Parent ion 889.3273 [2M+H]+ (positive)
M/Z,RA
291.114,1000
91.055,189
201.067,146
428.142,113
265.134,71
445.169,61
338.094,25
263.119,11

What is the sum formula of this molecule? C25H21FN4O3
Assign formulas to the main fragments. 91.055 C7H7+
Proposed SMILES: O(C)c1cccc(-c2nn(Cc3ccccc3)cc2C(=O)Nc2ccc(F)c(C(N)=O)c2)c1
Best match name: 1-benzyl-N-(3-carbamoyl-4-fluorophenyl)-3-(3-methoxyphenyl)-1H-pyrazole-4-carboxamide
Instrument: Bruker timsTOF Pro 2
Which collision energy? 60 eV
Collision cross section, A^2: 285.9
